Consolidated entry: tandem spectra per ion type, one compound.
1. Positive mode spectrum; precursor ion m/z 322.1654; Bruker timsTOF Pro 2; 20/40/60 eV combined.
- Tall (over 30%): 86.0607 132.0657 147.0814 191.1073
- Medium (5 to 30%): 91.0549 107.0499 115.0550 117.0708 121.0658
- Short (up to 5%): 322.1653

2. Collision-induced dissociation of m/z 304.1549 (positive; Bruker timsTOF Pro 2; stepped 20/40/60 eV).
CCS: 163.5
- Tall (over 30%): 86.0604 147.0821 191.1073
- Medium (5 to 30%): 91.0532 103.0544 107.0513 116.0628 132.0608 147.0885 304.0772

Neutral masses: 321.1581 from 322.1654 as [M+H]+; 321.1582 from 304.1549 as [M+H-H2O]+.
{"formula": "C17H23NO5", "fragments": "from the [M+H]+ precursor, 191.1073 C12H15O2+; 147.0814 C10H11O+; 132.0657 C5H10NO3+; 91.0549 C7H7+; 86.0607 C4H8NO+", "smiles": "COc1ccc(CCCCC(=O)N2CCOCC2C(=O)O)cc1"}
